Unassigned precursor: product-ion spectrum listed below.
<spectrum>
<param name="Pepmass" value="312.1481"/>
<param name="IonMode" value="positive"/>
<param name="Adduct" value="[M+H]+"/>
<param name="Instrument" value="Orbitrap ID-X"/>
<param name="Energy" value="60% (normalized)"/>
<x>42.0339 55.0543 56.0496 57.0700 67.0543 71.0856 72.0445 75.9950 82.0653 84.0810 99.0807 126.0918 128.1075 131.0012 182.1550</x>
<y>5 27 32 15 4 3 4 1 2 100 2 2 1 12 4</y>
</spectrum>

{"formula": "C15H22ClN3O2", "groups": "amide, piperidine, pyrimidine, aryl chloride", "smiles": "CC(C)(C)CC(=O)N1CCC(Oc2ncc(Cl)cn2)CC1"}
